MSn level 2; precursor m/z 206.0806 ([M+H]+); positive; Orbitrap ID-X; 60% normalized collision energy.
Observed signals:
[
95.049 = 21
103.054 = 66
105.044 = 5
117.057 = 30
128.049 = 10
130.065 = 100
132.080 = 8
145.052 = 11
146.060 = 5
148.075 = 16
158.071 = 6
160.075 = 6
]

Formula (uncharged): C11H11NO3
Suggested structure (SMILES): COc1cccc2[nH]cc(CC(=O)O)c12
